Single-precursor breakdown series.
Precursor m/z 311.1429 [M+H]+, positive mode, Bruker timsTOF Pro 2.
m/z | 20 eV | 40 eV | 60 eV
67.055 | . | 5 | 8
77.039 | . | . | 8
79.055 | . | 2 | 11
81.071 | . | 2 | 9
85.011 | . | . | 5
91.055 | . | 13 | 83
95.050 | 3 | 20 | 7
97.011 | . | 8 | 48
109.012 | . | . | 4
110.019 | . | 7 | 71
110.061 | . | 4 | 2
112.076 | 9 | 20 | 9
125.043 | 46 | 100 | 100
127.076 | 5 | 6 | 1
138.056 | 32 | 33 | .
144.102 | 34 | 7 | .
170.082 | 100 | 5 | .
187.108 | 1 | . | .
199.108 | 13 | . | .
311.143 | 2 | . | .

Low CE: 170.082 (C8H12NO3+) most intense. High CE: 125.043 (C7H9S+) most intense.
Fragments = 199.108 C9H15N2O3+, 170.082 C8H12NO3+, 144.102 C7H14NO2+, 138.056 C7H8NO2+, 125.043 C7H9S+, 112.076 C6H10NO+, 110.019 C6H6S+, 97.011 C5H5S+
Formula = C15H22N2O3S
Smiles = CCc1ccc(CNC(=O)NC2CCC(C(=O)OC)C2)s1
Name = methyl (1S,3R)-3-({[(5-ethylthiophen-2-yl)methyl]carbamoyl}amino)cyclopentane-1-carboxylate
